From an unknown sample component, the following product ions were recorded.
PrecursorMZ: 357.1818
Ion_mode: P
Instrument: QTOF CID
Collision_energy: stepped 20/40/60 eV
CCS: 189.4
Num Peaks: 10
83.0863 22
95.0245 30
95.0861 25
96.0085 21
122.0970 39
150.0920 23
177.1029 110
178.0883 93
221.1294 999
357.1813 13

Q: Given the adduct [M+H]+, what is the neutral mass? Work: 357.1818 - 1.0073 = 356.1745 Da.
Searched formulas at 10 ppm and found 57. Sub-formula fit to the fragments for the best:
C17H25FN2O5 -0.6 ppm, 100%
C13H24N8O2S +0.6 ppm, 100%
C20H24N2O4 +2.6 ppm, 100%
C15H25ClN6O2 +5.0 ppm, 100%
C14H25N6O3P +5.5 ppm, 100%
Fragment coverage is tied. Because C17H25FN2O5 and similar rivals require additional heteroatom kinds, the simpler C20H24N2O4 is chosen (+2.6 ppm; RDBE 10).
So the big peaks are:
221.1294 C12H17N2O2+, loss of C8H8O2
178.0883 C10H12NO2+, loss of C10H13NO2
177.1029 C10H13N2O+, loss of C10H12O3
122.0970 C8H12N+, loss of C12H13NO4
Correct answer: COc1ccc2c(c1)OCCN(C(=O)c1coc(C3CCCCC3)n1)C2 with formula C20H24N2O4
